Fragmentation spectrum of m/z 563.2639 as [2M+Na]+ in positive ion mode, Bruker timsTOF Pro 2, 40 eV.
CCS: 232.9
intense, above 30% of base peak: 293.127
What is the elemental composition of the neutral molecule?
C16H18N2O2
